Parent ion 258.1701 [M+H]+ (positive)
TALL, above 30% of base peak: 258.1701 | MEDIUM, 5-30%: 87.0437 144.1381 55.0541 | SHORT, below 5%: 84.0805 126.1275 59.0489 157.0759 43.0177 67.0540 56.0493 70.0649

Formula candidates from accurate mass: C13H23NO4 (+0.4 ppm), C14H19N5 (-4.8 ppm)
Empirical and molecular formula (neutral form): C13H23NO4
Label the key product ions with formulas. 144.1381 C8H18NO+, 126.1275 C8H16N+, 87.0437 C4H7O2+, 84.0805 C5H10N+, 55.0541 C4H7+
Which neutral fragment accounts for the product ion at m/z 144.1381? C5H6O3
Moieties: amide, alcohol, piperidine
Structure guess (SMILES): CCC1(CO)CCN(C(=O)C2COCCO2)CC1
Instrument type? Orbitrap ID-X, MSn scans merged into one pseudo-MS2
Which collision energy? merged NCE 15/20/40/45/60
